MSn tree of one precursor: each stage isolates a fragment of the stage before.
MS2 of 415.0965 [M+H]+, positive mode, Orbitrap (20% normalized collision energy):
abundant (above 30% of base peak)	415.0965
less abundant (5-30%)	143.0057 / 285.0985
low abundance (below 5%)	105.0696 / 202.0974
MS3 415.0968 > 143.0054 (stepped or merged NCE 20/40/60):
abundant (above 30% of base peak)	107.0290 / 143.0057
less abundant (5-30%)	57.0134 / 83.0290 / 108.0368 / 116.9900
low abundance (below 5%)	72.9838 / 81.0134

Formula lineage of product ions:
C20H17ClFN4O3+ -(C13H12N4O3)-> C7H5ClF+
- Provide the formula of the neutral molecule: C20H16ClFN4O3
- Structure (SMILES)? CCOc1ccc(-n2ccn3c(=O)n(Cc4c(F)cccc4Cl)nc3c2=O)cc1
